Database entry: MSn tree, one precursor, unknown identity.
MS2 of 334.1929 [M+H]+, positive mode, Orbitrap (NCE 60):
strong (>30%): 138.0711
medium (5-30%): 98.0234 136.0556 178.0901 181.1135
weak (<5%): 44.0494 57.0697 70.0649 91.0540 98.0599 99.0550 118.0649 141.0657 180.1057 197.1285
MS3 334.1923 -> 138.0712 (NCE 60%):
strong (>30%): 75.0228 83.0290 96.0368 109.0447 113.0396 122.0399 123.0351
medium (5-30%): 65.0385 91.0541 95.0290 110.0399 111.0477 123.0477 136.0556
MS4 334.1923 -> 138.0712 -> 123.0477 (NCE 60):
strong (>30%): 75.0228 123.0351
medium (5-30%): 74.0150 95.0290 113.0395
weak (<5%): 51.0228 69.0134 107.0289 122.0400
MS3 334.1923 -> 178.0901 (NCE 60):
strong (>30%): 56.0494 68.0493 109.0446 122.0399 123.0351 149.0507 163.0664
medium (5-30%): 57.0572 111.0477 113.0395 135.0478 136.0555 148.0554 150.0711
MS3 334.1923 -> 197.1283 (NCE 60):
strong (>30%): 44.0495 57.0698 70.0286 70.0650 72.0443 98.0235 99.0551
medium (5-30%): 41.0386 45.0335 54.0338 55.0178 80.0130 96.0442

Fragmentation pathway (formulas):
C18H25FN3O2+ -(C10H16N2O2)-> C8H9FN+ -(CH3)-> C7H6FN+
C18H25FN3O2+ -(C8H14NO2)-> C10H11FN2+
C18H25FN3O2+ -(C8H8FN)-> C10H17N2O2+
formula	C18H24FN3O2
smiles	CC(C)CN1C(=O)CC(N2CCN(c3ccc(F)cc3)CC2)C1=O
